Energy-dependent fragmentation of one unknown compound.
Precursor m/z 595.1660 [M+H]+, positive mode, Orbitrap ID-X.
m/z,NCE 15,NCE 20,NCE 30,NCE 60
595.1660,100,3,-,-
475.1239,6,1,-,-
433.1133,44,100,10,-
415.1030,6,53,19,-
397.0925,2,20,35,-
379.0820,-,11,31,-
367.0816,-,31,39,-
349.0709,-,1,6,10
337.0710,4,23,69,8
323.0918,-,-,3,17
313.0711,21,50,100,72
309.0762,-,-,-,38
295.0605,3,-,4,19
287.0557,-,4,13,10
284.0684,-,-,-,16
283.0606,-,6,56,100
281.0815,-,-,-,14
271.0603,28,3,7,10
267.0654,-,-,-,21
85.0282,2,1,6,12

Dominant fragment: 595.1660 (C27H31O15+) at low energy, 283.0606 (C16H11O5+) at high energy.
Major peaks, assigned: 433.1133 C21H21O10+; 415.1030 C21H19O9+; 397.0925 C21H17O8+; 379.0820 C21H15O7+; 367.0816 C20H15O7+; 349.0709 C20H13O6+; 337.0710 C19H13O6+; 313.0711 C17H13O6+
Which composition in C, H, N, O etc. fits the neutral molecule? C27H30O15
Biosynthetic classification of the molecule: Shikimates and Phenylpropanoids > Flavonoids > Flavones
SMILES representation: O=c1cc(-c2ccc(O)cc2)oc2c(C3OC(CO)C(O)C(O)C3OC3OC(CO)C(O)C(O)C3O)c(O)cc(O)c12
Taxa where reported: Cannabis sativa, Trollius ledebouri, Adonis aleppica
